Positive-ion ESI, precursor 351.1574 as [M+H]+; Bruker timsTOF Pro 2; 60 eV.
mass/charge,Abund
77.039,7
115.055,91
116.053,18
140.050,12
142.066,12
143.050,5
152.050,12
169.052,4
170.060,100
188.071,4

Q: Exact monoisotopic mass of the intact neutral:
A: 350.1491
Q: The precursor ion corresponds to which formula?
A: C18H19N6O2+
Q: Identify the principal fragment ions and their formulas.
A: 170.060 C11H8NO+, 152.050 C11H6N+, 142.066 C10H8N+, 140.050 C10H6N+, 77.039 C6H5+
Q: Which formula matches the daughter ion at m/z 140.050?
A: C10H6N+
Q: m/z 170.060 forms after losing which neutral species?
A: C7H11N5O
Q: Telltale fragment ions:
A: 77.039 = phenyl
Q: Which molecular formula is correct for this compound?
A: C18H18N6O2
Q: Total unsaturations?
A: 13
Q: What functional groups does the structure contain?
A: amide; benzene ring; pyridine
Q: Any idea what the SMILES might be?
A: CC(NC(=O)c1cc(Oc2ccccc2)ccn1)c1nnnn1C1CC1
